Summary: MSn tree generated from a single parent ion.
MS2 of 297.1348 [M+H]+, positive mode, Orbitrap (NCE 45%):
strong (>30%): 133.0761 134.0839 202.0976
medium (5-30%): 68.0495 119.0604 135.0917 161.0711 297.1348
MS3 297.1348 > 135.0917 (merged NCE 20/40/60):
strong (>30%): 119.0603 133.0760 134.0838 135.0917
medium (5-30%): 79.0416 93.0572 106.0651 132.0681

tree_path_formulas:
C16H17N4O2+ -(C8H6N2O2)-> C8H11N2+
Formula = C16H16N4O2
Smiles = O=C(c1cc(=O)[nH]c(C2CC2)n1)N1CCCc2ncccc21
